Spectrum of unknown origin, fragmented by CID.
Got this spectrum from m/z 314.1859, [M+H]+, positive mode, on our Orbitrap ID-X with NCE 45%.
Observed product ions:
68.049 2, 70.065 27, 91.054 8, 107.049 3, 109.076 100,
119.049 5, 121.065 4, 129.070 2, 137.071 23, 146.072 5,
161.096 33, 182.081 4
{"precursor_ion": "C18H24N3O2+", "fragments": "161.096 C11H13O+, 137.071 C7H9N2O+, 121.065 C8H9O+, 119.049 C8H7O+, 109.076 C6H9N2+, 107.049 C7H7O+, 91.054 C7H7+, 70.065 C4H8N+", "diagnostic_ions": "91.054 = benzyl/tropylium, 70.065 = pyrrolinium (proline/pyrrolidine immonium)", "formula": "C18H23N3O2", "smiles": "COc1ccc(C2CCCN2C(=O)Cc2c(C)n[nH]c2C)cc1"}
